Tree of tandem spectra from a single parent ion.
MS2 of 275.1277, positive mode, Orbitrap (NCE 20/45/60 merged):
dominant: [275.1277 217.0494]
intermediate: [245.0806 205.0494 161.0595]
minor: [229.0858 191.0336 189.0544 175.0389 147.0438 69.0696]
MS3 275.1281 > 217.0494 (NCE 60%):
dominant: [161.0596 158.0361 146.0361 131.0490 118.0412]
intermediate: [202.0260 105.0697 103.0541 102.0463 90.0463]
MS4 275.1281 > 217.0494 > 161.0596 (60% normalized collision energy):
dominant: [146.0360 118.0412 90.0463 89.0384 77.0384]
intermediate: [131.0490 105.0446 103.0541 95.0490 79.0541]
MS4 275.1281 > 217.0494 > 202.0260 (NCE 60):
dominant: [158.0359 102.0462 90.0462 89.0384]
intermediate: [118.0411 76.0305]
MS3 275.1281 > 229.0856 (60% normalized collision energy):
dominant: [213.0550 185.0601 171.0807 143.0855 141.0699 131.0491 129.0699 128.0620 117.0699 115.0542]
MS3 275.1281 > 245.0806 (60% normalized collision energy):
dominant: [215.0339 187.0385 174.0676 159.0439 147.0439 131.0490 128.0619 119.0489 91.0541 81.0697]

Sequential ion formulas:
C16H19O4+ -(C4H10)-> C12H9O4+ -(C2O2)-> C10H9O2+
C16H19O4+ -(C4H10)-> C12H9O4+ -(CH3)-> C11H6O4+
C16H19O4+ -(C2H6O)-> C14H13O3+
C16H19O4+ -(C2H6)-> C14H13O4+
ADDUCT: [M+H]+
FORMULA: C16H18O4
NP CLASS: Shikimates and Phenylpropanoids > Coumarins > Simple coumarins
SMILES: O=c1ccc2c(OC)c(CC=C(C)C)c(OC)cc2o1
NAME: Toddaculin
MAIN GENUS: Toddalia
